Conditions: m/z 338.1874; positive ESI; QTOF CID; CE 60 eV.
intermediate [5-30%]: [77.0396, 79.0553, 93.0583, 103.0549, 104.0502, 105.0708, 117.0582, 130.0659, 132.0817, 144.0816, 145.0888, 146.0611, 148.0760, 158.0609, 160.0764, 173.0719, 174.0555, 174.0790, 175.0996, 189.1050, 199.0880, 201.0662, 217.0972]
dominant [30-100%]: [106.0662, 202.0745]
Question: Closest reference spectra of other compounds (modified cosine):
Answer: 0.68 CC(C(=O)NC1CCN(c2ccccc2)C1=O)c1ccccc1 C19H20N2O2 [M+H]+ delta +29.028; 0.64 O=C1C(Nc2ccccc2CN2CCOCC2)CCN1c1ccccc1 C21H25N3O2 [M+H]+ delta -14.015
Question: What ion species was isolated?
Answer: [M+H]+
Question: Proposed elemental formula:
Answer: C20H23N3O2
Question: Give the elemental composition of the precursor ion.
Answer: C20H24N3O2+
Question: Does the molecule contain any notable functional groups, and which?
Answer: lactam; urea; benzene ring
Question: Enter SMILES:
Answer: Cc1cccc(C)c1NC(=O)N(C)C1CCN(c2ccccc2)C1=O
Question: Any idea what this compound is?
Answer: 1-(2,6-dimethylphenyl)-3-methyl-3-(2-oxo-1-phenylpyrrolidin-3-yl)urea
